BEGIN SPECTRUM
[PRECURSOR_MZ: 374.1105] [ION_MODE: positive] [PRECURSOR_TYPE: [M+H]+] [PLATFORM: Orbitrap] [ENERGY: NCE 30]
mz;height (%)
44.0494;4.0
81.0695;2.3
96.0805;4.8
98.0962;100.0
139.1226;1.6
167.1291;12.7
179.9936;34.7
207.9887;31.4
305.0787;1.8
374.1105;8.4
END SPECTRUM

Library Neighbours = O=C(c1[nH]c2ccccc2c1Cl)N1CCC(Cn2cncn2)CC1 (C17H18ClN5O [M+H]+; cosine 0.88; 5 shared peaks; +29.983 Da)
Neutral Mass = 373.1031
Formula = C17H19N5OS2
Fragments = 207.9887 C9H6NOS2+, 179.9936 C8H6NS2+, 167.1291 C8H15N4+, 98.0962 C6H12N+, 96.0805 C6H10N+, 44.0494 C2H6N+
Groups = amide, piperidine, thiophene, thiazole
Smiles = O=C(Cc1csc(-c2cccs2)n1)N1CCC(Cn2ccnn2)CC1
